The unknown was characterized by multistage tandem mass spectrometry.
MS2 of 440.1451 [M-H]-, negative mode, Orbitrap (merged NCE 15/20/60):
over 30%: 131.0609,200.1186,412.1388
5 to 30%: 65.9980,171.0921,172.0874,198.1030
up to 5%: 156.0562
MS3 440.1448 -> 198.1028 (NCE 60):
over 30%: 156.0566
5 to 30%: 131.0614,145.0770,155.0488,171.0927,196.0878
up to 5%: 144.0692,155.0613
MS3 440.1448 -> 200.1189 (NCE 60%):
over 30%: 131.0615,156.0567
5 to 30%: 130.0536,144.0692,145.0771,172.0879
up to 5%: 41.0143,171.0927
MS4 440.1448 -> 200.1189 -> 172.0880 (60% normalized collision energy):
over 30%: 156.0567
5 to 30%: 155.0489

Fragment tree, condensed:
C21H17F3N7O- -(C9H5F3N4O)-> C12H12N3-
C21H17F3N7O- -(C9H3F3N4O)-> C12H14N3- -(C2H4)-> C10H10N3-
1. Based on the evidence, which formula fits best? C21H18F3N7O
2. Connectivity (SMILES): Cc1ccc2nc(C3CCCN3C(=O)c3cn(-c4ccc(C(F)(F)F)cn4)nn3)[nH]c2c1
